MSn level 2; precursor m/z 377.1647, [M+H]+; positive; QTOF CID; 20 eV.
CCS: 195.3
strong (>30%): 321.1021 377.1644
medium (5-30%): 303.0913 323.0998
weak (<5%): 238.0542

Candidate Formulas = C18H24N4O3S (+1.4 ppm), C17H26ClFN2O4 (+2.4 ppm), C17H26ClF5O (-4.8 ppm), C13H28ClF2N4O2P (-8.6 ppm), C15H25F5N2OS (-8.9 ppm); 96 CHNOPSFCl formulas within 10 ppm
Formula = C18H24N4O3S
Smiles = CCC(C)n1nccc1NC(=O)c1cccc(S(=O)(=O)N2CCCC2)c1
